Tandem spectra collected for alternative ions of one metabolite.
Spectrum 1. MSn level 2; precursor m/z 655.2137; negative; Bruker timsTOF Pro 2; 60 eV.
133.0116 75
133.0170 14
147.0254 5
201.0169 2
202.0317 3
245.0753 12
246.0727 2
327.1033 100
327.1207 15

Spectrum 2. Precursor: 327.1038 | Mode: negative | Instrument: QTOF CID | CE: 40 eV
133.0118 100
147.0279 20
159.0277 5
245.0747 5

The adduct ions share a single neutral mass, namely 328.1105 from 655.2137 as [2M-H]-; 328.1111 from 327.1038 as [M-H]-.
Q: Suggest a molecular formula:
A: C15H16N6OS
Q: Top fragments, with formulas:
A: from the [M-H]- precursor, 245.0747 C13H13N2OS-; 133.0118 C8H5S-
Q: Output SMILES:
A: O=C(c1cc2ccccc2s1)N1CCN(Cc2nnn[nH]2)CC1
